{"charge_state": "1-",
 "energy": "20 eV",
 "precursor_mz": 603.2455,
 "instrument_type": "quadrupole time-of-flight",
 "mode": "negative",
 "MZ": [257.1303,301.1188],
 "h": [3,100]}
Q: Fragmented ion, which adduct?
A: [2M-H]-
Q: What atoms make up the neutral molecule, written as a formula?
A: C16H18N2O4
Q: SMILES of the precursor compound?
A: O=C(O)CC1CCCN1C(=O)CN1Cc2ccccc2C1=O
